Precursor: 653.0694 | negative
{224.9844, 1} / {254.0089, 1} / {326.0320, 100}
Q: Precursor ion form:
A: [2M-H]-
Q: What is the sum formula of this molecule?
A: C11H12F3NO5S
Q: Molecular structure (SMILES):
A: CC(C(=O)O)N(C)S(=O)(=O)c1cc(F)ccc1OC(F)F
Q: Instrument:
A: Bruker timsTOF Pro 2
Q: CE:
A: 20 eV
Q: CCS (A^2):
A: 228.6
